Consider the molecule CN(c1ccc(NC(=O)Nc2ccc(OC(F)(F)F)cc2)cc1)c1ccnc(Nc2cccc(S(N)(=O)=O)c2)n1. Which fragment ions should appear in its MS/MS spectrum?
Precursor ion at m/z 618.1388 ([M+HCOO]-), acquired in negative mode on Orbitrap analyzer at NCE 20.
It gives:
S, over 30%: 369.1118 395.0914
M, 5 to 30%: 572.1314 [C25H21F3N7O4S-]
W, up to 5%: 41.0139 [CHN2-]
